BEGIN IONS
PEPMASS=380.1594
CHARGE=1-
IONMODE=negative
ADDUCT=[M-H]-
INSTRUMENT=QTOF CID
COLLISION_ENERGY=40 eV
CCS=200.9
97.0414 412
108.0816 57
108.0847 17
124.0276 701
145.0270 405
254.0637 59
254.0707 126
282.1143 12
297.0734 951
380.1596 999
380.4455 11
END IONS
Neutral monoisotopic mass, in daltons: 381.1664
Ion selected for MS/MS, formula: C19H21F3N3O2-
What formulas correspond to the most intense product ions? 145.0270 C7H4F3-, 124.0276 C5H4N2O2-, 108.0816 C7H10N-
Q: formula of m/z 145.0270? C7H4F3-
Neutral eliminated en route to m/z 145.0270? C12H17N3O2
What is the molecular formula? C19H22F3N3O2
RDBE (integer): 9
Which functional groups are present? amide; phenol; benzene ring; pyrazole; trifluoromethyl
Compound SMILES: Cn1nc(C(=O)NC(c2cccc(C(F)(F)F)c2)C2CCCCC2)cc1O
